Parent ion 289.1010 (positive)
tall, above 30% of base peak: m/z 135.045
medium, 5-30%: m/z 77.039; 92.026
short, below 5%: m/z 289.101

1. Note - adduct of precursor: [M+H]+
2. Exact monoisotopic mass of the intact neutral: 288.0932
3. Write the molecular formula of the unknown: C15H16N2O2S
4. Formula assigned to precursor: C15H17N2O2S+
5. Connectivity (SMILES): COc1ccccc1C(=O)N(c1nc(C)cs1)C1CC1
6. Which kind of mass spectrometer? Bruker timsTOF Pro 2
7. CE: stepped 20/40/60 eV
8. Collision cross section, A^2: 161.6
